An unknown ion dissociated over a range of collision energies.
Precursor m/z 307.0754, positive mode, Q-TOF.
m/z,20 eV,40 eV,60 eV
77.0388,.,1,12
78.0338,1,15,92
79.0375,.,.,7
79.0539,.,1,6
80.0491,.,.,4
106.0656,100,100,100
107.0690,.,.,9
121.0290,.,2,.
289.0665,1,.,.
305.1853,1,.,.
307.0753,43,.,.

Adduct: [M+H]+
Fragments: 106.0656 C7H8N+; 78.0338 C5H4N+; 77.0388 C6H5+
Formula: C14H14N2O4S
Smiles: CC(NS(=O)(=O)c1cccc(C(=O)O)c1)c1ccccn1
